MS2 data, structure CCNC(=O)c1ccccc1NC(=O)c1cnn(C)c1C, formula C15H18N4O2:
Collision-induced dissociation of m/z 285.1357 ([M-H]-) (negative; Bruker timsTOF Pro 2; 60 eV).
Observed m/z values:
| m/e | rel. int. | label |
| --- | --- | --- |
| 80.0374 | 0.32 | C4H4N2- |
| 90.0354 | 0.05 | C6H4N- |
| 92.0510 | 0.73 | C6H6N- |
| 93.0457 | 0.07 | C5H5N2- |
| 95.0616 | 1.00 | C5H7N2- |
| 117.0461 | 0.04 | C7H5N2- |
| 144.0459 | 0.02 | C9H6NO- |
| 158.0503 | 0.02 | C9H6N2O- |
| 159.0571 | 0.02 | C9H7N2O- |
| 171.0589 | 0.03 | C10H7N2O- |
| 183.0424 | 0.19 |  |
| 239.1020 | 0.02 |  |
CCS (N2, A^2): 170.1
